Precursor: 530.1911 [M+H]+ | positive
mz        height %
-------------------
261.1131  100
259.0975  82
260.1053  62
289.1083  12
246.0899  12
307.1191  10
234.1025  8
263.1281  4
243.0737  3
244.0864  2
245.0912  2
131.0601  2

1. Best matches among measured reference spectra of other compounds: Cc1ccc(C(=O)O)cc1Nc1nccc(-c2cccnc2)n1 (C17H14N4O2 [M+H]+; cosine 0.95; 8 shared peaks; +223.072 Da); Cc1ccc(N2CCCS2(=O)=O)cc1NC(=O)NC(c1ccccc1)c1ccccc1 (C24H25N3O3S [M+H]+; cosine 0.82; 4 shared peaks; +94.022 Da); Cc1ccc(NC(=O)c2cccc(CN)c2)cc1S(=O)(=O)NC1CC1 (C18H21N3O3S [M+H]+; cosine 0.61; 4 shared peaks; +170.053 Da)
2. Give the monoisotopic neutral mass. 529.1838
3. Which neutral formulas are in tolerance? C28H22F3N7O (+0.1 ppm), C20H29F2N9O2S2 (-2.9 ppm), C17H33ClFN9O3S2 (+3.4 ppm), C24H30F3N3O5S (-3.8 ppm); 206 CHNOPSFCl formulas within 5 ppm
4. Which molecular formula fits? C28H22F3N7O
5. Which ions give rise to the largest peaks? 289.1083 C17H13N4O+; 263.1281 C16H15N4+; 261.1131 C16H13N4+; 259.0975 C16H11N4+
6. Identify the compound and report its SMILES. Cc1cn(-c2cc(NC(=O)c3ccc(C)c(Nc4nccc(-c5cccnc5)n4)c3)cc(C(F)(F)F)c2)cn1
7. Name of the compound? Nilotinib
8. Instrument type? Orbitrap ID-X
9. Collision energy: 60% (normalized)
